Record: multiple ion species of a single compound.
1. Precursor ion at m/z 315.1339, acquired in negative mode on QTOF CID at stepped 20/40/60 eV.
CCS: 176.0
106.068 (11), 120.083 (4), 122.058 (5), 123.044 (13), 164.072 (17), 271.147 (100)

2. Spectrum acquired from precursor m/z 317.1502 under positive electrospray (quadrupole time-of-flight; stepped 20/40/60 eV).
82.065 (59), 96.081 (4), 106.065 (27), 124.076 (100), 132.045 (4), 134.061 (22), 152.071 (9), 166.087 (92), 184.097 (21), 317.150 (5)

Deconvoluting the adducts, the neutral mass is 316.1412 from 315.1339 as [M-H]-, 316.1429 from 317.1502 as [M+H]+.
FORMULA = C17H20N2O4
FRAGMENTS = from the [M-H]- precursor, 271.147 C16H19N2O2-; 164.072 C9H10NO2-; 120.083 C8H10N-; 106.068 C7H8N-
SMILES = Cc1noc(C)c1C(C)CC(=O)Nc1ccccc1CC(=O)O
NAME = 2-{2-[3-(3,5-dimethyl-1,2-oxazol-4-yl)butanamido]phenyl}acetic acid
